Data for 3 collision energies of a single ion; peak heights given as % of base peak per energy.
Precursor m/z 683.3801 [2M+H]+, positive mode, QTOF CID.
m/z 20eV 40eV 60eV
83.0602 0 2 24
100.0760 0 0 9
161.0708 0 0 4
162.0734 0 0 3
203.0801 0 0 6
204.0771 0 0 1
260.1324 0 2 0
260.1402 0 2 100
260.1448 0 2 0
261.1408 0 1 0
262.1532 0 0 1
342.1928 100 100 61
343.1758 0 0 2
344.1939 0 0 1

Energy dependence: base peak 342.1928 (C18H24N5O2+) at low CE -> 260.1402 (C14H18N3O2+) at high CE.
{"formula": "C18H23N5O2", "name": "3-(5-cyano-2,4-dimethyl-6-oxo-1,6-dihydropyridin-3-yl)-N-[3-(2-methyl-1H-imidazol-1-yl)propyl]propanamide", "smiles": "Cc1[nH]c(=O)c(C#N)c(C)c1CCC(=O)NCCCn1ccnc1C"}
